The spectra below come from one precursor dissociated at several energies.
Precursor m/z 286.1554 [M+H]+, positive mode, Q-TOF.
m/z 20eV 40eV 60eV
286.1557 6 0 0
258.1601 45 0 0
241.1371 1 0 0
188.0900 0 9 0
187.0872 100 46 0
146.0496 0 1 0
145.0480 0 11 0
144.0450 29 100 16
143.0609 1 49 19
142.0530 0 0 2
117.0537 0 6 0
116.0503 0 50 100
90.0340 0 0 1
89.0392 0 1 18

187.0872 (C11H11N2O+) is most intense at low collision energy but is overtaken by 116.0503 (C8H6N+) at high collision energy.
Formula: C16H19N3O2
Smiles: CC(C)C1C(=O)NCCN1C(=O)c1cccc2cc[nH]c12
